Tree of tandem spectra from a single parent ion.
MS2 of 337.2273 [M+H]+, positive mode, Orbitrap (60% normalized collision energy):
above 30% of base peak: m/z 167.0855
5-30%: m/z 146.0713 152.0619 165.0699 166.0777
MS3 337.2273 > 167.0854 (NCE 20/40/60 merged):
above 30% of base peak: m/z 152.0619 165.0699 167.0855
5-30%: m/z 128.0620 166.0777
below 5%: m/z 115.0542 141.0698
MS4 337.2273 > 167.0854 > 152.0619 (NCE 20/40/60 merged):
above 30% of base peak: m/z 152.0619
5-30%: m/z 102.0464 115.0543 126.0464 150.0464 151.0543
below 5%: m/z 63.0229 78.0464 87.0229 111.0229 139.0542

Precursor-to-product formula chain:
C22H29N2O+ -(C9H18N2O)-> C13H11+ -(CH3)-> C12H8+
formula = C22H28N2O
name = N-tert-butyl-1-(diphenylmethyl)pyrrolidine-3-carboxamide
smiles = c1ccccc1C(c1ccccc1)N1CCC(C(=O)NC(C)(C)C)C1
